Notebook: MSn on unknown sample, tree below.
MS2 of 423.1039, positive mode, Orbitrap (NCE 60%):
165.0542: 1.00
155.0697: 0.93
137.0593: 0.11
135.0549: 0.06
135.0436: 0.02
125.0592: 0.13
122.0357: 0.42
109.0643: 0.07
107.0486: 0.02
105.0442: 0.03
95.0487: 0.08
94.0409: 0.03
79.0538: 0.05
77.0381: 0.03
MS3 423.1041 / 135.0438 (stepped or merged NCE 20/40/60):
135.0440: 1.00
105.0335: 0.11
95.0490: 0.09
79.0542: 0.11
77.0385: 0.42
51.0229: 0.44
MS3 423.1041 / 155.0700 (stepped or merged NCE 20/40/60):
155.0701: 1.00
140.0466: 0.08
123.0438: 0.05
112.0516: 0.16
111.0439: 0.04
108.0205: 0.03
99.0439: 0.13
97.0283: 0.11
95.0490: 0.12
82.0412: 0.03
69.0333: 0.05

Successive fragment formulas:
C19H23N2O5S2+, minus C11H16N2O3S2 gives C8H7O2+
1. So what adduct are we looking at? [M+H]+
2. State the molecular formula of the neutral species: C19H22N2O5S2
3. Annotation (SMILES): COc1cc(OC)cc(C(=O)N2CC3CC2CC3NS(=O)(=O)c2cccs2)c1
